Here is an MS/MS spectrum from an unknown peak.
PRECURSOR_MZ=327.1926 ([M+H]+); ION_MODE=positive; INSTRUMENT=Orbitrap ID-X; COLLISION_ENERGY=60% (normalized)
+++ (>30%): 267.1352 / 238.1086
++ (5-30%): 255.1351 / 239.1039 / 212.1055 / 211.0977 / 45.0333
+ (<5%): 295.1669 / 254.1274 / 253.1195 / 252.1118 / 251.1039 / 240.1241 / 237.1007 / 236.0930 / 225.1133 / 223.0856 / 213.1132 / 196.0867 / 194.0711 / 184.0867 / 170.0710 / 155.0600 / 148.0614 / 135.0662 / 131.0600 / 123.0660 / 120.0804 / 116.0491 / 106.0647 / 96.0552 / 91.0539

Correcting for [M+H]+, the parent compound comes out at 327.1926 - 1.0073 = 326.1853 Da.
17 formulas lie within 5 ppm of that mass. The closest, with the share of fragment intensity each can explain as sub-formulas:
C13H27FN2O6 0.0 ppm, 86%
C17H22N6O -0.6 ppm, 98%
C9H26N8O3S +1.4 ppm, 91%
C14H31FN2OS2 -2.6 ppm, 88%
The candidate C17H22N6O wins on explained fragment intensity; error -0.6 ppm, RDBE 10.
Formulas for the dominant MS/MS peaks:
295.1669 C16H19N6+, loss of methanol (CH4O)
267.1352 C14H15N6+, loss of C3H8O
255.1351 C13H15N6+, loss of C4H8O
239.1039 C12H11N6+, loss of C5H12O
238.1086 C13H12N5+, loss of C4H11NO
91.0539 C7H7+, loss of C10H16N6O
45.0333 C2H5O+, loss of C15H18N6
Bond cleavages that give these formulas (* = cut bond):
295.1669 *CCCNc1nc(Nc2ccccc2C)c2cnn(C)c2n1
267.1352 *CNc1nc(Nc2ccccc2C)c2cnn(C)c2n1
255.1351 *Nc1nc(Nc2ccccc2C)c2cnn(C)c2n1
238.1086 *c1nc(Nc2ccccc2C)c2cnn(C)c2n1
Annotation: COCCCNc1nc(Nc2ccccc2C)c2cnn(C)c2n1, C17H22N6O
